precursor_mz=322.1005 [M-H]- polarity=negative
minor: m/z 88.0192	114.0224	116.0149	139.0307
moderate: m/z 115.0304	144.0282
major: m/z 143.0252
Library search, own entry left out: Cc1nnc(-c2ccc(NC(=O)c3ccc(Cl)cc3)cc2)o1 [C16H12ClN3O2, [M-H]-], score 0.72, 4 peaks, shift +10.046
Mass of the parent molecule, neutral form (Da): 323.1070
Neutral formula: C18H14FN3O2
Which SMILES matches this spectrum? N#Cc1ccc(F)c(NC(=O)C2CC(=O)N(c3ccccc3)C2)c1
Instrument: Bruker timsTOF Pro 2
Which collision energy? 60 eV
Collision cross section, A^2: 179.0
